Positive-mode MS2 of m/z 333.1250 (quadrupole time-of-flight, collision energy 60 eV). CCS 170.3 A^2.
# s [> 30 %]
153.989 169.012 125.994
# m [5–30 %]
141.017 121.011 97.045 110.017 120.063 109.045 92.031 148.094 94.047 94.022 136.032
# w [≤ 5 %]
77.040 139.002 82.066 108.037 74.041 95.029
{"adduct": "[M+H]+", "neutral_mass": "332.1170", "precursor_ion": "C15H20F3N2OS+", "fragments": "169.012 C8H6FOS+; 153.989 C7H3FOS+; 125.994 C6H3FS+; 120.063 C5H8F2N+; 97.045 C6H6F+", "formula": "C15H19F3N2OS", "rdbe": "6", "groups": "amide; tertiary amine; thioether; benzene ring; piperidine; aryl fluoride", "smiles": "CSc1cccc(F)c1C(=O)NC1CCN(CC(F)F)CC1", "name": "N-[1-(2,2-difluoroethyl)piperidin-4-yl]-2-fluoro-6-(methylsulfanyl)benzamide"}
